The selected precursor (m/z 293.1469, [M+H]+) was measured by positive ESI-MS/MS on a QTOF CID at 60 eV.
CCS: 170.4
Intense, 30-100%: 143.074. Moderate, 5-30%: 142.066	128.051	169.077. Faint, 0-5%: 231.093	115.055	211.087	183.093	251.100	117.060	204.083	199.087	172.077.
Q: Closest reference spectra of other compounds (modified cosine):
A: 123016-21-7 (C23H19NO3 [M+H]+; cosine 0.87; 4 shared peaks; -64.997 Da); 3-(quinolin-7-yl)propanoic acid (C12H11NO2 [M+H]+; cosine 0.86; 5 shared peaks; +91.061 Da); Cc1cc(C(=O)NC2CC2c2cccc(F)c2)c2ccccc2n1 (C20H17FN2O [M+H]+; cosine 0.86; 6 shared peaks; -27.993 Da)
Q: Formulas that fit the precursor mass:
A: C8H20ClF3N6 (+2.1 ppm), C16H18F2N2O (+3.1 ppm), C15H23ClF2O (-3.2 ppm), C6H16F4N8O (+4.5 ppm); 24 CHNOPSFCl formulas within 10 ppm
Q: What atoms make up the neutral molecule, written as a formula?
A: C16H18F2N2O
Q: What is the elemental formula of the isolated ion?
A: C16H19F2N2O+
Q: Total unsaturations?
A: 8
Q: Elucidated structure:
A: Cc1ccc2cc(C(=O)N(CC(F)F)C(C)C)ccc2n1
Q: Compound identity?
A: N-(2,2-difluoroethyl)-2-methyl-N-(propan-2-yl)quinoline-6-carboxamide
